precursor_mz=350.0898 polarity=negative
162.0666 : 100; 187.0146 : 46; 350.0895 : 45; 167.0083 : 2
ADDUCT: [M-H]-
FORMULA: C15H15F2N5OS
SMILES: Cn1nc(C(F)F)c2cc(C(=O)NC3CCc4[nH]ncc4C3)sc21
INSTRUMENT: Bruker timsTOF Pro 2
COLLISION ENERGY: 20 eV
CCS: 186.2
